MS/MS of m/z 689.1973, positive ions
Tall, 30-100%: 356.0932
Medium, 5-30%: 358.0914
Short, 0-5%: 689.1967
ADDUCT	[2M+Na]+
NEUTRAL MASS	333.1035
FORMULA	C17H19NO4S
INSTRUMENT	Bruker timsTOF Pro 2
COLLISION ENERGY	20/40/60 eV combined
CCS	256.0
